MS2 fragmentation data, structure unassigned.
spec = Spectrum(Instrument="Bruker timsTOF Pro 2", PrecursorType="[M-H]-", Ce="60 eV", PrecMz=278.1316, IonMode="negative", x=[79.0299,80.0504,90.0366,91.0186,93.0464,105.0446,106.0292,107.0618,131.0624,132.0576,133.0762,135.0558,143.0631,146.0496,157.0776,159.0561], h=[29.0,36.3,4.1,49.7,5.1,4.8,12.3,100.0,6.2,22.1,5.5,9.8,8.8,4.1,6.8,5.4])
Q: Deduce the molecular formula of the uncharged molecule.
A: C14H18FN3O2
Q: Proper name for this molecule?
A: rac-1-[(5R,7S)-5,7-dimethyl-1H,4H,5H,7H-pyrano[3,4-c]pyrazole-3-carbonyl]-5-fluoro-1,2,3,6-tetrahydropyridine
Q: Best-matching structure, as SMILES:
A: C1C=C(F)CN(C(=O)c2n[nH]c3c2CC(C)OC3C)C1
